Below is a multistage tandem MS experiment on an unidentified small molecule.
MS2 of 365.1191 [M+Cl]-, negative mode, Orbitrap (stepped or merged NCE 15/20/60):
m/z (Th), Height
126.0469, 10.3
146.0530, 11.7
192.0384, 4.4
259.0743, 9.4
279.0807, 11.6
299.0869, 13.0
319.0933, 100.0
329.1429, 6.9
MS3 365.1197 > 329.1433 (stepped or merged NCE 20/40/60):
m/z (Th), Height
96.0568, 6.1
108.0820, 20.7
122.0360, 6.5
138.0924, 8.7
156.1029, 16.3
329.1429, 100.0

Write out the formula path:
C14H20ClF2N4O3- -(ClH)-> C14H19F2N4O3-
1. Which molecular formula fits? C14H20F2N4O3
2. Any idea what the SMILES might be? Cn1ncc(NC(=O)N2CCOC(C3CCCO3)C2)c1C(F)F
